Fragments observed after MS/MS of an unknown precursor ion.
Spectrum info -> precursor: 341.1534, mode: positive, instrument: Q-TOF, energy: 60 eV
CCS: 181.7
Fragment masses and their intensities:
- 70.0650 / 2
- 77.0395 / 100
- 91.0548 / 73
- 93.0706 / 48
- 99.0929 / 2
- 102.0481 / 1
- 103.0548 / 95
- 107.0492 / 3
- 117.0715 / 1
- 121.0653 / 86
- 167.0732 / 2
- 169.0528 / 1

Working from [M+H]+: M = 341.1534 - 1.0073 = 340.1461 Da.
Formula: C16H24N2O4S, +1.3 ppm, RDBE 6 (one of 58 candidates at 10 ppm).
Here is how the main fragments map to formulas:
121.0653 C8H9O+, loss of C8H16N2O3S
103.0548 C8H7+, loss of C8H18N2O4S
93.0706 C7H9+, loss of C9H16N2O4S
91.0548 C7H7+, loss of C9H18N2O4S; benzyl/tropylium
77.0395 C6H5+, loss of C10H20N2O4S; phenyl
Fragment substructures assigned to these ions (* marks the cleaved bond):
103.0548 *CCc1ccc(*)cc1
93.0706 *Cc1ccc(*)cc1
91.0548 *Cc1ccc(*)cc1
77.0395 *c1ccc(*)cc1
Our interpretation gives 2-methyl-1,1-dioxo-N-{2-[4-(propan-2-yloxy)phenyl]ethyl}-1lambda6,2-thiazolidine-5-carboxamide (C16H24N2O4S): c1(OC(C)C)ccc(CCNC(=O)C2CCN(C)S2(=O)=O)cc1
Be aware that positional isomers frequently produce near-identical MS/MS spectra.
